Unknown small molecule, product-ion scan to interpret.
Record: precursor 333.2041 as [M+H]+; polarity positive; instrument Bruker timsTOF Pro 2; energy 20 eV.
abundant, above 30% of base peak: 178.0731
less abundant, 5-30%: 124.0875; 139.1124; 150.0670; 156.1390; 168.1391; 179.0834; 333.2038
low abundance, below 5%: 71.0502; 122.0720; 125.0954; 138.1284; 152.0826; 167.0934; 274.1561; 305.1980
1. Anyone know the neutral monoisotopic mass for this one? 332.1961
2. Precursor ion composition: C16H25N6O2+
3. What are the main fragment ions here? 178.0731 C7H8N5O+; 168.1391 C10H18NO+; 156.1390 C9H18NO+; 139.1124 C9H15O+
4. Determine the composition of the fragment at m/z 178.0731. C7H8N5O+
5. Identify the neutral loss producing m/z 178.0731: C9H17NO
6. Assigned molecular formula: C16H24N6O2
7. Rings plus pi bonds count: 8
8. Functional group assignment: amide, aniline nitrogen
9. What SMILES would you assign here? CC1=C(C(=O)N2CC(C)(C)C2C2CCCO2)Cn2nnnc2N1C
10. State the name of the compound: 1-{4,5-dimethyl-4H,7H-[1,2,3,4]tetrazolo[1,5-a]pyrimidine-6-carbonyl}-3,3-dimethyl-2-(oxolan-2-yl)azetidine
